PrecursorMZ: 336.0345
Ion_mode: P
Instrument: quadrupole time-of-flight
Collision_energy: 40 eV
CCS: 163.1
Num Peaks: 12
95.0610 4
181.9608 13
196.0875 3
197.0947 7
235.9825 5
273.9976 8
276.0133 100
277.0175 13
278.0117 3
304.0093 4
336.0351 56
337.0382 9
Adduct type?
[M+H]+
Composition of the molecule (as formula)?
C14H14BrN3O2
Report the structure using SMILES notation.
COC(=O)C1CCn2c(nnc2-c2ccccc2Br)C1
Q: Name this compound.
methyl 3-(2-bromophenyl)-5H,6H,7H,8H-[1,2,4]triazolo[4,3-a]pyridine-7-carboxylate
